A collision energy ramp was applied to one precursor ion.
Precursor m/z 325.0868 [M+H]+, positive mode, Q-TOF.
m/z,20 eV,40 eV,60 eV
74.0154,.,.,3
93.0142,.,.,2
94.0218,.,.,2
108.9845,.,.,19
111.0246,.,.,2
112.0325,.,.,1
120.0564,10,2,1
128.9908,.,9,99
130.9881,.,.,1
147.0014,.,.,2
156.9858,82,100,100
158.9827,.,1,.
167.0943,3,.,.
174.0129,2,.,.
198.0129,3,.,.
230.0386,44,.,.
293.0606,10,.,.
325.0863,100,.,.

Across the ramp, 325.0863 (C14H15ClFN4O2+) is the base peak at the low end and 156.9858 (C7H3ClFO+) at the high end.
1. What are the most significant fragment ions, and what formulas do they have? 230.0386 C10H10ClFNO2+, 156.9858 C7H3ClFO+, 128.9908 C6H3ClF+, 108.9845 C6H2Cl+
2. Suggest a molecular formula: C14H14ClFN4O2
3. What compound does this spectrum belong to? 5-[(2S,4R)-1-(2-chloro-4-fluorobenzoyl)-4-methoxypyrrolidin-2-yl]-1H-1,2,4-triazole
4. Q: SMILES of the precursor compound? COC1CC(c2ncn[nH]2)N(C(=O)c2ccc(F)cc2Cl)C1
